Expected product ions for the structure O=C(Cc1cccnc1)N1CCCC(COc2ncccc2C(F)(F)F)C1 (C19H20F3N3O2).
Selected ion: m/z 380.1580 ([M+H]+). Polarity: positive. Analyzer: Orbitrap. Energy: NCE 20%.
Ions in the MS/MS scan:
98.096[0.28] "C6H12N+"|120.044[0.16] "C7H6NO+"|217.134[1.00] "C13H17N2O+"|380.158[0.83] "C19H21F3N3O2+"
